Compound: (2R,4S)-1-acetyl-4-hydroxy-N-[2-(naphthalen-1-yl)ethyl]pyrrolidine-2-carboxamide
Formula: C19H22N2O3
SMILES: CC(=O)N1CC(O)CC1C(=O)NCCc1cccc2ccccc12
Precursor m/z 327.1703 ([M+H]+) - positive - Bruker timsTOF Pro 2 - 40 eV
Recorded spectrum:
Large [30-100%]: 86.060 | Medium [5-30%]: 68.050,128.071 | Small [0-5%]: 155.085,156.066
CCS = 170.2
